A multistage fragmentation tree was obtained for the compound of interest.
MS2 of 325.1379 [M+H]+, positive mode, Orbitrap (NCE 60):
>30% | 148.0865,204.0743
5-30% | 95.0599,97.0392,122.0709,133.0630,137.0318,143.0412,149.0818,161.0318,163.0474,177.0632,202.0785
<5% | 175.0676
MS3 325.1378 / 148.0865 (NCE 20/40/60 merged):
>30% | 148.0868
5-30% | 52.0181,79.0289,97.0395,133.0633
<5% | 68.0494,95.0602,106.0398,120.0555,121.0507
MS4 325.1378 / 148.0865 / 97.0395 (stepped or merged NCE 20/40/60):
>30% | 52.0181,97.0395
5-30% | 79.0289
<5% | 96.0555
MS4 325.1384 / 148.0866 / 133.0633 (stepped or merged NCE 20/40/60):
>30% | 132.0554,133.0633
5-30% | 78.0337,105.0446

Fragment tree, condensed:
C14H16F3N6+, minus C6H6F3N3 gives C8H10N3+, minus CH3 gives C7H7N3+
formula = C14H15F3N6
smiles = Cc1nc(N2CCN(c3cnccn3)CC2)cc(C(F)(F)F)n1
